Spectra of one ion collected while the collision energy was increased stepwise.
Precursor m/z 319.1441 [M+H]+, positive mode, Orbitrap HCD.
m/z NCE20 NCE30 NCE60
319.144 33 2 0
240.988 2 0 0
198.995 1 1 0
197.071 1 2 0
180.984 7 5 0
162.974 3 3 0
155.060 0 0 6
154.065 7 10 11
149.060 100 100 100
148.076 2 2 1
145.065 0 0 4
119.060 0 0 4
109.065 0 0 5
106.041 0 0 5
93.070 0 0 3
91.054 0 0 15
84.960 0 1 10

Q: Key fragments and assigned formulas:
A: 154.065 C11H8N+; 149.060 C9H9O2+; 91.054 C7H7+
Q: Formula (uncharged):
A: C20H18N2O2
Q: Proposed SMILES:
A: c1ccc2ccccc2c1C=NNC(=O)c1ccc(C)cc1OC
